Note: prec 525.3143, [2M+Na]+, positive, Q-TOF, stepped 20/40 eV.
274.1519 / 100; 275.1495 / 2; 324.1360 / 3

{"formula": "C13H21N3O2"}
